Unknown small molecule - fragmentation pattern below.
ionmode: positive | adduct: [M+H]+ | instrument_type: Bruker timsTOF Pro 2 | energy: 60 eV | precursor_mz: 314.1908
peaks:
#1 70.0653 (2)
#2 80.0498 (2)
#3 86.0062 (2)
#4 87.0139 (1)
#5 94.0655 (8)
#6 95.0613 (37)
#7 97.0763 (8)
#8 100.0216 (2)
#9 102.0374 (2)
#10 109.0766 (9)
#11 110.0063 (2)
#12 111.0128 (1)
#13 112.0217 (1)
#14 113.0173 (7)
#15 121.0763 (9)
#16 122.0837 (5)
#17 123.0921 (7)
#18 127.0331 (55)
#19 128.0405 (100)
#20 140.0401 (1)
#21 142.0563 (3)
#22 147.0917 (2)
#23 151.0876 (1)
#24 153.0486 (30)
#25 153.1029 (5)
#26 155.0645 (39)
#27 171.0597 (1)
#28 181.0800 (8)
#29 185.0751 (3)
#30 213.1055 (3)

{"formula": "C15H27N3O2S", "smiles": "COCCn1c(SC(C)C(=O)NC(C)(C)C)nc(C)c1C"}
